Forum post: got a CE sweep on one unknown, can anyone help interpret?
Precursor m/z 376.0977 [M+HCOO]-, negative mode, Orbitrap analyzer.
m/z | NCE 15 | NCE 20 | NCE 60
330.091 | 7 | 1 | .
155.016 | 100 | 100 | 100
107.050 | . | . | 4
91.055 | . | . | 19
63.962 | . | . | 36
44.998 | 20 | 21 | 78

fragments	91.055 C7H7-, 63.962 O2S-
formula	C16H17N3O3S
name	1-[(4-methylphenyl)sulfonyl]-1,2,3,4-tetrahydro-2-quinoxalinecarboxamide
smiles	Cc1ccc(S(=O)(=O)N2c3ccccc3NCC2C(N)=O)cc1
